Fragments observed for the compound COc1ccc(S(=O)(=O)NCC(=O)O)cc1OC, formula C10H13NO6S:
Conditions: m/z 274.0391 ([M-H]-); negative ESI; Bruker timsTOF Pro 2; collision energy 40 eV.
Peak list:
strong (>30%): 201.022 [C8H9O4S-] 137.061 [C8H9O2-] 122.038 [C7H6O2-] 107.014
medium (5-30%): 201.010 [C7H7NO4S-] 186.000 138.033 123.008 122.025 63.963 [O2S-]
weak (<5%): 216.033 [C8H10NO4S-] 200.005
